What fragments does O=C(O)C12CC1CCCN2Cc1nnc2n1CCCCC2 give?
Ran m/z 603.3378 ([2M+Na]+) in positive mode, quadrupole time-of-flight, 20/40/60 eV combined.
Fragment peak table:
strong (>30%): 313.1643
medium (5-30%): 176.0691
